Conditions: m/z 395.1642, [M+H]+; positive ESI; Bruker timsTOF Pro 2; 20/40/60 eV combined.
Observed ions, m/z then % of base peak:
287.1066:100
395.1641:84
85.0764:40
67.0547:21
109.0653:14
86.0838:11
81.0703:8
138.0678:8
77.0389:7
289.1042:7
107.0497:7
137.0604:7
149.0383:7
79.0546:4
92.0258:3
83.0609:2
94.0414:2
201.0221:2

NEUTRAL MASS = 394.1562
PRECURSOR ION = C19H27N2O5S+
FRAGMENTS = 287.1066 C12H19N2O4S+, 85.0764 C4H9N2+, 67.0547 C5H7+
DIAGNOSTIC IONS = 77.0389 = phenyl
FORMULA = C19H26N2O5S
RDBE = 8
GROUPS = amide, methoxy, sulfonamide, benzene ring, piperazine
SMILES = COc1ccc(OC)c(S(=O)(=O)N2CCN(C(=O)CC3C=CCC3)CC2)c1
NAME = 2-(cyclopent-2-en-1-yl)-1-[4-(2,5-dimethoxybenzenesulfonyl)piperazin-1-yl]ethan-1-one
